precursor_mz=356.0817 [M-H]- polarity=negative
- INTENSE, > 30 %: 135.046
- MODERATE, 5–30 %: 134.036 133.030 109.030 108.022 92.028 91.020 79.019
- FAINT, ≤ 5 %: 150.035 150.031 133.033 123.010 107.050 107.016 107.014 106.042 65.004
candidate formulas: C9H9F6N9 (+1.3 ppm), C15H19NO7S (+2.1 ppm), C16H13ClFN7 (-4.3 ppm); 102 CHNOPSFCl formulas within 10 ppm
formula: C15H19NO7S
fragments: 135.046 C8H7O2-; 92.028 C6H4O-; 91.020 C6H3O-
name: 1-(2,3-dihydro-1,4-benzodioxine-5-sulfonyl)-2-(methoxymethyl)pyrrolidine-2-carboxylic acid
smiles: COCC1(C(=O)O)CCCN1S(=O)(=O)c1cccc2c1OCCO2
instrument: Bruker timsTOF Pro 2
collision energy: 60 eV
ccs: 171.0
